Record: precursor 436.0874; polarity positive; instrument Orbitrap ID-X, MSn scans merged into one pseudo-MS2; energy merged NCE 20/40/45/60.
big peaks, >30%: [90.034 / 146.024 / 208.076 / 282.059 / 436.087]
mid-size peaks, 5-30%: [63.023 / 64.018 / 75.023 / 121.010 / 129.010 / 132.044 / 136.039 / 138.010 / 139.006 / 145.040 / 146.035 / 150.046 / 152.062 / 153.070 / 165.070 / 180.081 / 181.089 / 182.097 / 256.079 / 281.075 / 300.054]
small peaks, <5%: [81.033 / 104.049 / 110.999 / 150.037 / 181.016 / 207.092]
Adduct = [M+H]+
Neutral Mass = 435.0808
Formula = C23H18ClN3O2S
Precursor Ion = C23H19ClN3O2S+
Fragments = 300.054 C15H11ClN3O2+, 282.059 C16H12NO2S+, 208.076 C14H10NO+, 181.089 C13H11N+, 146.024 C8H4NO2+, 138.010 C7H5ClN+, 90.034 C6H4N+, 75.023 C6H3+
Smiles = O=C(NN=Cc1ccc(Cl)cc1)c1ccc(N2C(=O)CSC2c2ccccc2)cc1
